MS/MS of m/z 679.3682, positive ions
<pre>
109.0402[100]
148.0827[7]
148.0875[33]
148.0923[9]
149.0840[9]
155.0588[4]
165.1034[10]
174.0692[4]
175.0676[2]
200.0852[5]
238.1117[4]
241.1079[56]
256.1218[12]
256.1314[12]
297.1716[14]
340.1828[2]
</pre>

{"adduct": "[2M+H]+", "formula": "C17H21N7O", "fragments": "256.1314 C12H14N7+, 148.0875 C8H10N3+, 109.0402 C5H5N2O+", "name": "1-tert-butyl-3-methyl-N-[3-(5-methyl-1H-1,2,3,4-tetrazol-1-yl)phenyl]-1H-pyrazole-4-carboxamide", "smiles": "Cc1nn(C(C)(C)C)cc1C(=O)Nc1cccc(-n2nnnc2C)c1", "instrument": "Bruker timsTOF Pro 2", "collision_energy": "60 eV", "ccs": "259.9"}
